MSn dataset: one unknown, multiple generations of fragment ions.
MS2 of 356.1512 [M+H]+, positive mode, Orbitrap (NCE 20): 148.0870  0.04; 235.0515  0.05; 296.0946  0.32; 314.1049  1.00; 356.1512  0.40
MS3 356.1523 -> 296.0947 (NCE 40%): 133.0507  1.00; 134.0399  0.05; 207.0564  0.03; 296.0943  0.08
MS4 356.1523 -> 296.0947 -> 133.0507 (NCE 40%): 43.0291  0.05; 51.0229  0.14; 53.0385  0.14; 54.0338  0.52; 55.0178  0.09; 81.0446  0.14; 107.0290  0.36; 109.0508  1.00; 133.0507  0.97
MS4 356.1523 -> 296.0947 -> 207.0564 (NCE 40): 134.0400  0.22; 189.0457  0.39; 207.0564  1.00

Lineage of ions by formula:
C18H19FN5O2+ -(C3H8O)-> C15H11FN5O+
1. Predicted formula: C18H18FN5O2
2. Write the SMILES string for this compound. CC(C)N(C(=O)c1nn(-c2ccc(F)cc2)ccc1=O)c1cnn(C)c1
